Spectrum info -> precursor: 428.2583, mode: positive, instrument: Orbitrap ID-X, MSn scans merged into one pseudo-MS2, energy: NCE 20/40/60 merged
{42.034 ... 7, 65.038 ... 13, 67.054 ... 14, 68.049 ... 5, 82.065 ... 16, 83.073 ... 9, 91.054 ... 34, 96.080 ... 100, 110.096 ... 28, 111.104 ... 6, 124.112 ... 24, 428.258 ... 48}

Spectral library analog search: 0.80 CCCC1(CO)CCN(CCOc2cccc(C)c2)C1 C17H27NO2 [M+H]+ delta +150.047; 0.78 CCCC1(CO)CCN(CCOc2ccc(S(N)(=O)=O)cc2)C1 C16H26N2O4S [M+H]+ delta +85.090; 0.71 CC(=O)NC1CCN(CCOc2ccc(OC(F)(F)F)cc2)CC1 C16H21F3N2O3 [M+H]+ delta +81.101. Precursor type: [M]+. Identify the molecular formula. C29H34NO2+. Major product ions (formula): 124.112 C8H14N+, 111.104 C7H13N+, 110.096 C7H12N+, 91.054 C7H7+. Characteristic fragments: 91.054 = benzyl/tropylium. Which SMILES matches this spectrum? OC(c1ccccc1)(c1ccccc1)C12CC[N+](CCOCc3ccccc3)(CC1)CC2. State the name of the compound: Umeclidinium.
